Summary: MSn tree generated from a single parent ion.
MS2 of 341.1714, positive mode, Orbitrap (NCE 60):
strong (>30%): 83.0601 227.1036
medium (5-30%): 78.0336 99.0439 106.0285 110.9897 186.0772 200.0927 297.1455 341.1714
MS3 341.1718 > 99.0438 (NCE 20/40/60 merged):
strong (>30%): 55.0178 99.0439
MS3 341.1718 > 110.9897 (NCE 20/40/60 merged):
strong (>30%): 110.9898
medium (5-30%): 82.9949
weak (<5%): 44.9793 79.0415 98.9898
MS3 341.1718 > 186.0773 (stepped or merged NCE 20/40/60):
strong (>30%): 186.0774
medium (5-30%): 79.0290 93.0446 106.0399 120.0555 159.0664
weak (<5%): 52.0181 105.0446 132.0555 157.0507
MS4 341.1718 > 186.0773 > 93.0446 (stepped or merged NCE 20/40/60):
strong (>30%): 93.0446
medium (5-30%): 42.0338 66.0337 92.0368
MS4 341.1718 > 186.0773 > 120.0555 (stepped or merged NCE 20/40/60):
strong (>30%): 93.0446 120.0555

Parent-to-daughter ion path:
C17H21N6O2+ -(C12H14N6)-> C5H7O2+
C17H21N6O2+ -(C8H13NO2)-> C9H8N5+ -(C3H2N2)-> C6H6N3+
{"adduct": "[M+H]+", "formula": "C17H20N6O2", "class": "Organoheterocyclic compounds / Azaspirodecane derivatives", "smiles": "Cc1nccn1-c1cc(N2CCC3(CC2)OCCO3)nc2ccnn12", "name": "8-[7-(2-methyl-1H-imidazol-1-yl)pyrazolo[1,5-a]pyrimidin-5-yl]-1,4-dioxa-8-azaspiro[4.5]decane"}
